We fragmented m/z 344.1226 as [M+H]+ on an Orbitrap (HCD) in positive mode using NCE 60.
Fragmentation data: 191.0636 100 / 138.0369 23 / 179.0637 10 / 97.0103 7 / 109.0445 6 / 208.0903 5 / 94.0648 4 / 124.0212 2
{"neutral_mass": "343.1155", "precursor_ion": "C18H19FN3OS+", "fragments": "208.0903 C10H14N3S+, 191.0636 C10H11N2S+, 179.0637 C9H11N2S+, 109.0445 C7H6F+, 94.0648 C6H8N+", "diagnostic_ions": "109.0445 = fluorobenzyl", "formula": "C18H18FN3OS", "rdbe": "11", "groups": "amide; benzene ring; thiophene; imidazole; aryl fluoride", "smiles": "Cn1cc(-c2cccs2)nc1CCNC(=O)Cc1ccc(F)cc1"}
